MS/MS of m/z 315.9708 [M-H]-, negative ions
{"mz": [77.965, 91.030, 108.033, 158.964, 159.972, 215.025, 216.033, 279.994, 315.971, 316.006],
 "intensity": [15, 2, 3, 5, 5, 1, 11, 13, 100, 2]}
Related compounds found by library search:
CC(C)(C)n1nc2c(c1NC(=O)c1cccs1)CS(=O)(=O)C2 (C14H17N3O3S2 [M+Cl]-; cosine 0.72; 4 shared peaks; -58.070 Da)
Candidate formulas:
C8H5FN5O4PS (-1.0 ppm), C11H6Cl2FN3O3 (+3.3 ppm), C11H9Cl2N3O2S (-3.7 ppm); 31 CHNOPSFCl formulas within 5 ppm
Proposed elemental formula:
C11H9Cl2N3O2S
What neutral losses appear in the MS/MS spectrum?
ClH (hydrogen chloride) to 279.994
Identify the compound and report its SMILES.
NS(=O)(=O)c1cccnc1Nc1cccc(Cl)c1Cl
Instrument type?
Orbitrap ID-X, MSn scans merged into one pseudo-MS2
Which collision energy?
NCE 20/40/45/60 merged
